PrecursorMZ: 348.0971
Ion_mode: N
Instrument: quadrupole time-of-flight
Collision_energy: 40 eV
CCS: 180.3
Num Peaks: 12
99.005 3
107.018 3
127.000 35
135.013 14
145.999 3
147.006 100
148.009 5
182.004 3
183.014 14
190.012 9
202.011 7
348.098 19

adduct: [M-H]-
neutral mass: 349.1038
precursor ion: C17H13F3N3O2-
fragments: 183.014 C8H3F2NO2-; 147.006 C6H2F3O-; 127.000 C6HF2O-
formula: C17H14F3N3O2
rdbe: 11
groups: amide, phenol, benzene ring, pyridine, imidazole, aryl fluoride
smiles: Cc1cccn2cc(CCNC(=O)c3cc(F)c(F)c(O)c3F)nc12
